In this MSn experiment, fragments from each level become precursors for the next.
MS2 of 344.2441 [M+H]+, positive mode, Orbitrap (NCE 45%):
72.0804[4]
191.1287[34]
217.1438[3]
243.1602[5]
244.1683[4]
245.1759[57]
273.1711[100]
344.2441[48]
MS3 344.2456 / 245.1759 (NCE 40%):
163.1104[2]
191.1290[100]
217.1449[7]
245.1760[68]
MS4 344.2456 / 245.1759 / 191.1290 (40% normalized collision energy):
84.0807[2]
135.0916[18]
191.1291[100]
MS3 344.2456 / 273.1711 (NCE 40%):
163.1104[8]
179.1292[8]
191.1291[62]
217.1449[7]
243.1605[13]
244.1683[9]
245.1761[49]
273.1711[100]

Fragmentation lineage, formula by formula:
C19H30N5O+, minus C5H9NO gives C14H21N4+, minus C4H6 gives C10H15N4+
C19H30N5O+, minus C4H9N gives C15H21N4O+
From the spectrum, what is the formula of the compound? C19H29N5O. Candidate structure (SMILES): O=C(C1CCN(c2cc(N3CCCCC3)ncn2)CC1)N1CCCC1.
